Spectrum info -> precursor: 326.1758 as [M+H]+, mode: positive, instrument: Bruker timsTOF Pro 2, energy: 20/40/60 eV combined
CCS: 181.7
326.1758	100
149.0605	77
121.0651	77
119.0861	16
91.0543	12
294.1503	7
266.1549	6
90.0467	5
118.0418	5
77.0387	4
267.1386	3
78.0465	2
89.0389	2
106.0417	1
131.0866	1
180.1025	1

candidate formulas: C13H29ClN3O2P (-0.2 ppm), C20H23NO3 (+2.2 ppm), C14H28ClNO5 (+9.0 ppm); 29 CHNOPSFCl formulas within 10 ppm
formula: C20H23NO3
fragments: 294.1503 C19H20NO2+; 266.1549 C18H20NO+; 149.0605 C9H9O2+; 121.0651 C8H9O+; 119.0861 C9H11+; 118.0418 C8H6O+; 91.0543 C7H7+; 90.0467 C7H6+
smiles: COC(=O)c1ccc(CN(C)C(=O)C(C)(C)c2ccccc2)cc1
